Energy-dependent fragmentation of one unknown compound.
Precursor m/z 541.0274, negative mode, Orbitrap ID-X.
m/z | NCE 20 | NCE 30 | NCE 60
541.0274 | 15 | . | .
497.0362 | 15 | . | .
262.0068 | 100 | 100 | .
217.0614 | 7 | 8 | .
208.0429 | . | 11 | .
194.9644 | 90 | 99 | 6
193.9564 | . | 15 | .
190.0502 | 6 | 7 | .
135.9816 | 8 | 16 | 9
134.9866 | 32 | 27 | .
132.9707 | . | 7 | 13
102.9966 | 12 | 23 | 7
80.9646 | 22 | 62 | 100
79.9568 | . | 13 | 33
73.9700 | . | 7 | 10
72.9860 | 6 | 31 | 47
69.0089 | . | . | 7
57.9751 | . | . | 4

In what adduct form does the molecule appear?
[M-H]-
Fragment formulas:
497.0362 C17H17N6O6S3-, 208.0429 C10H10NO2S-, 80.9646 HO3S-, 79.9568 O3S-
Give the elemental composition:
C18H18N6O8S3
2D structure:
O=C(O)C1=C(CSc2nnnn2CS(=O)(=O)O)CSC2C(NC(=O)C(O)c3ccccc3)C(=O)N12
Compound:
Cefonicid
